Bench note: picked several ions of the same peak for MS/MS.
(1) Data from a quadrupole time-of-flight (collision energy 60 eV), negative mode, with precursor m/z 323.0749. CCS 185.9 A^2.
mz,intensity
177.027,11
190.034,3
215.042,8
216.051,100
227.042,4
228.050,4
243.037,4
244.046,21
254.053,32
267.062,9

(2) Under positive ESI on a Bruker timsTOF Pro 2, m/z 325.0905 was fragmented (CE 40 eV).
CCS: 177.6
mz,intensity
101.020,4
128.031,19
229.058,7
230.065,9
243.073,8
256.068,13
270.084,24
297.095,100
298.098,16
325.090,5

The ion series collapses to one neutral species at 324.0822 from 323.0749 as [M-H]-; 324.0832 from 325.0905 as [M+H]+.
1. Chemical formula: C17H10F2N4O
2. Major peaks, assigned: from the [M+H]+ precursor, 297.095 C16H11F2N4+; 230.065 C13H8F2N2+; 229.058 C13H7F2N2+
3. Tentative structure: Fc1cc2nc(-c3ccc(Oc4cnccn4)cc3)[nH]c2cc1F
4. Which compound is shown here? 5,6-difluoro-2-[4-(pyrazin-2-yloxy)phenyl]-1H-1,3-benzodiazole
